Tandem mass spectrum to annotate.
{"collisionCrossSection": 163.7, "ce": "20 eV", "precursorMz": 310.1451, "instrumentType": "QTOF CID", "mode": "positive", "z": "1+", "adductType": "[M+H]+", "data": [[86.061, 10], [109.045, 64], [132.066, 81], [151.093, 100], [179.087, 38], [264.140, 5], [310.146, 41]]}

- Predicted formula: C16H20FNO4
- Substructures: carboxylic acid, amide, benzene ring, morpholine, aryl fluoride
- Putative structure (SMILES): C(CC(C)C(=O)N1CCOC(C(=O)O)C1)c1cccc(F)c1
